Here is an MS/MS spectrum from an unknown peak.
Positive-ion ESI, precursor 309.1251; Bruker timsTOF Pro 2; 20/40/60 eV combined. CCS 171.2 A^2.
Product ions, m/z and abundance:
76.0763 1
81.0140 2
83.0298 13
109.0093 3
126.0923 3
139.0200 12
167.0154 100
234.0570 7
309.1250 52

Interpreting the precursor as [M+H]+ gives M = 309.1251 - 1.0073, i.e. 308.1178 Da.
Of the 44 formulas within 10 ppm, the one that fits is C15H17FN2O4 (+1.9 ppm, RDBE 8).
Annotated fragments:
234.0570 C12H9FNO3+, loss of C3H9NO
167.0154 C8H4FO3+, loss of C7H14N2O
139.0200 C7H4FO2+, loss of C8H14N2O2
83.0298 C5H4F+, loss of C10H14N2O4
Taken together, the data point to CN1CCOC2CN(C(=O)c3c(F)ccc4c3OCO4)CC21 (C15H17FN2O4).
